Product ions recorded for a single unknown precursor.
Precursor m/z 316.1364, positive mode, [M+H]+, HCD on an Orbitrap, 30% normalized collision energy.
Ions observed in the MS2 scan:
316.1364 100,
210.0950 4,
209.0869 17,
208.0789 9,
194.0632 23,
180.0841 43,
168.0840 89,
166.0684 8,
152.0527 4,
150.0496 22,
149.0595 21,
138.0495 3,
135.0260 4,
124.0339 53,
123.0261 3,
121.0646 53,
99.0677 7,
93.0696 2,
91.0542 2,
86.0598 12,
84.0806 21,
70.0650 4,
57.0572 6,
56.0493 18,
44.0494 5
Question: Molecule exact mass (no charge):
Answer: 315.1293
Question: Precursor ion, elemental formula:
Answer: C18H22NO2S+
Question: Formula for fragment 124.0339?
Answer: C7H8S+
Question: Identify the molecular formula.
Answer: C18H21NO2S
Question: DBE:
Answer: 9
Question: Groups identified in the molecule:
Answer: amide; benzene ring; piperidine; thiophene
Question: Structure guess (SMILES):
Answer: Cc1ccccc1OCC(=O)N1CCC(c2ccsc2)CC1
